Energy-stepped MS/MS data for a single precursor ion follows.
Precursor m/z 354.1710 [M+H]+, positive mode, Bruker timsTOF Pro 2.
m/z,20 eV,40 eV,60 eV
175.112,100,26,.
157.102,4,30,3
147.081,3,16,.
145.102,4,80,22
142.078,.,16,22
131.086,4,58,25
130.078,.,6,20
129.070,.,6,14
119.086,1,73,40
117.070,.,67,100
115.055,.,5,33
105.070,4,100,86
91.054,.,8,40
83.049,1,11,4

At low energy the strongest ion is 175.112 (C12H15O+), but at high energy 117.070 (C9H9+) outgrows it.
What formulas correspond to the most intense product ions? 175.112 C12H15O+, 157.102 C12H13+, 147.081 C10H11O+, 145.102 C11H13+, 142.078 C11H10+, 131.086 C10H11+, 130.078 C10H10+, 129.070 C10H9+. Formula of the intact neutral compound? C21H23NO4. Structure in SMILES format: C1COCCC1(C(=O)Nc1cccc(CC(=O)O)c1)c1ccc(C)cc1. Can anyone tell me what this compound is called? 2-{3-[4-(4-methylphenyl)oxane-4-amido]phenyl}acetic acid.
